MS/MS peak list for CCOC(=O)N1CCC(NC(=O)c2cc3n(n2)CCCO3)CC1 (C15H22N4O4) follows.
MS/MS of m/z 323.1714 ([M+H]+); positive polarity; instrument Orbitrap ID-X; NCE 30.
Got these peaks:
m/z (Th);Intensity
56.049;0.03
84.081;0.67
112.112;0.08
128.071;0.37
150.066;0.24
151.050;0.21
152.082;0.03
156.102;0.19
168.077;0.10
169.061;1.00
180.077;0.06
233.140;0.19
277.130;0.46
323.169;0.04
